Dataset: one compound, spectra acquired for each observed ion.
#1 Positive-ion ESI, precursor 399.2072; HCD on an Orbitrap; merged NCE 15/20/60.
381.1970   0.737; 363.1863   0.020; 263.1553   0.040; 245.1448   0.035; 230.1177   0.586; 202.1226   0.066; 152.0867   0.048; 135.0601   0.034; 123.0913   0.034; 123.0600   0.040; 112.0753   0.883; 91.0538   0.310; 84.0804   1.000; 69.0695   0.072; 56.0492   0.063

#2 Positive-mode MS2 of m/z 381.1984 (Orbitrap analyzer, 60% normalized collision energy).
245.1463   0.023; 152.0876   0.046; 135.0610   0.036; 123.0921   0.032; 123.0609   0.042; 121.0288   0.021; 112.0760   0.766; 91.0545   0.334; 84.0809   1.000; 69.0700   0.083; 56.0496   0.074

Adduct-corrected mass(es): 398.1999 from 399.2072 as [M+H]+, 398.2017 from 381.1984 as [M+H-H2O]+.
1. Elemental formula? C23H27FN2O3
2. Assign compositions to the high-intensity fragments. from the [M+H-H2O]+ precursor, 112.0760 C6H10NO+; 91.0545 C7H7+; 84.0809 C5H10N+; 69.0700 C5H9+; 56.0496 C3H6N+
3. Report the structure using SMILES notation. CC(O)(CNC(=O)C1CCCN(C(=O)Cc2ccccc2)C1)c1ccc(F)cc1
